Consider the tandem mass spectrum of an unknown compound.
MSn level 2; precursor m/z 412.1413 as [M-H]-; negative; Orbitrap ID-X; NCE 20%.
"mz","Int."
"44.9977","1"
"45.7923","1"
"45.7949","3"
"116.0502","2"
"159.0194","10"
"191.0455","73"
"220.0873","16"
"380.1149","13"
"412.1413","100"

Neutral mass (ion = [M-H]-): 412.1413 + 1.0073 = 413.1486 Da.
Mass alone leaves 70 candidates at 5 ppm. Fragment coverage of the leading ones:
C23H19N5O3 -0.5 ppm, 97%
C15H23N7O5S +1.1 ppm, 97%
C17H20N9O2P +2.0 ppm, 97%
C18H19F4N5O2 +2.6 ppm, 97%
Rather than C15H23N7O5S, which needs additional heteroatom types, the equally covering C23H19N5O3 is selected (-0.5 ppm, RDBE 17).
Reading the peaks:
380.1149 C22H14N5O2-, loss of methanol (CH4O)
220.0873 C14H10N3-, loss of C9H8N2O3
191.0455 C9H7N2O3-, loss of C14H11N3
159.0194 C8H3N2O2-, loss of C15H15N3O
Q: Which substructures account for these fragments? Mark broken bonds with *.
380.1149 *C(=O)Nc1ccc(NC(=O)c2cn(-c3ccccc3)nc2-c2cccnc2)cc1
220.0873 *c1cn(-c2ccccc2)nc1-c1cccnc1
191.0455 *C(=O)Nc1ccc(NC(=O)OC)cc1
159.0194 *C(=O)Nc1ccc(NC(*)=O)cc1
This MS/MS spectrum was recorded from COC(=O)Nc1ccc(NC(=O)c2cn(-c3ccccc3)nc2-c2cccnc2)cc1, which has the formula C23H19N5O3.
